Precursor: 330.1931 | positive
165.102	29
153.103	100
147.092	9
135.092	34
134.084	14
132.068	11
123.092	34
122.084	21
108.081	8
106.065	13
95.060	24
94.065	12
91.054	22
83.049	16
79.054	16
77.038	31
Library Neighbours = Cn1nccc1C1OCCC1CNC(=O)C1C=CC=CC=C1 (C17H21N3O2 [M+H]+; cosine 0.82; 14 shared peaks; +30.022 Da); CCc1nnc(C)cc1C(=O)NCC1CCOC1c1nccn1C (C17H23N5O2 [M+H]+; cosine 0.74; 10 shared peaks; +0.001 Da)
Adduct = [M+H]+
Neutral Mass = 329.1852
Candidate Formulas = C14H24FN5O3 (-1.5 ppm), C17H23N5O2 (+2.0 ppm), C10H28FN7S2 (+8.1 ppm); 26 CHNOPSFCl formulas within 10 ppm
Formula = C17H23N5O2
Name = 3-[3-(but-3-yn-1-yl)-3H-diazirin-3-yl]-N-{[(2R,3S)-2-(1-methyl-1H-pyrazol-5-yl)oxolan-3-yl]methyl}propanamide
Smiles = C#CCCC1(CCC(=O)NCC2CCOC2c2ccnn2C)N=N1
Instrument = Bruker timsTOF Pro 2
Collision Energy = 40 eV
Ccs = 169.2
